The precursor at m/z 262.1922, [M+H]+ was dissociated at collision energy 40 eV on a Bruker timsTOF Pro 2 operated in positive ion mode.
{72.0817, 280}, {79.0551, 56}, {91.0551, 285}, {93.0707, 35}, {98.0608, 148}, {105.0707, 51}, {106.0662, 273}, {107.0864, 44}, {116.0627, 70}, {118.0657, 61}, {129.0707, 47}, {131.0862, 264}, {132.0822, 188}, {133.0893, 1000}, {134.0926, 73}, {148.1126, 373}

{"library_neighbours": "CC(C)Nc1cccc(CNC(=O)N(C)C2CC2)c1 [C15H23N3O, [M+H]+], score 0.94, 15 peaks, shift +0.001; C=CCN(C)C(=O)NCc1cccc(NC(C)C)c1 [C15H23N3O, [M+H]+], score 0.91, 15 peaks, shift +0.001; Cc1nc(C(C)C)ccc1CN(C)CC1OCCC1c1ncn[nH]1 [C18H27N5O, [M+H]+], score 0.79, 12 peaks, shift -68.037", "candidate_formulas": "C12H24FN3O2 (-1.3 ppm), C15H23N3O (+3.1 ppm), C13H28NO2P (-3.2 ppm), C12H27N3OS (-9.8 ppm); 6 CHNOPSFCl formulas within 10 ppm", "formula": "C15H23N3O", "diagnostic_ions": "91.0551 = benzyl/tropylium", "rdbe": "6", "smiles": "CC(C)Nc1cccc(CNC(=O)N2CCCC2)c1"}
